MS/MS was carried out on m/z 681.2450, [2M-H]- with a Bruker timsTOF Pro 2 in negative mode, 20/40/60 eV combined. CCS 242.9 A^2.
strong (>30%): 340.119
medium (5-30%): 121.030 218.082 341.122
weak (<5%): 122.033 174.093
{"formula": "C19H19NO5", "smiles": "O=C(O)c1ccccc1CCC(=O)N1CCOc2cc(O)ccc2C1"}
